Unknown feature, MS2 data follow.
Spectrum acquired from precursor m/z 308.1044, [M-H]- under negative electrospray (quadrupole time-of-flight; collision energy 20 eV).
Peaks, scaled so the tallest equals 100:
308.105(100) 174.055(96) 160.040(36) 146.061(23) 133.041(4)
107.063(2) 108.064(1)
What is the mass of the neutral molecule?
309.1113
Precursor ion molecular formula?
C17H14N3O3-
m/z 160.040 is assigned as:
C9H6NO2-
Lost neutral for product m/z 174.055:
C7H6N2O
What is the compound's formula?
C17H15N3O3
double_bond_equivalents:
12
Substructures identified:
amide, imide, benzene ring, pyridine
Compound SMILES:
Cc1ccc2c(c1)C(=O)N(CC(=O)Nc1cnccc1C)C2=O
What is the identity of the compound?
2-(5-methyl-1,3-dioxo-2,3-dihydro-1H-isoindol-2-yl)-N-(4-methylpyridin-3-yl)acetamide
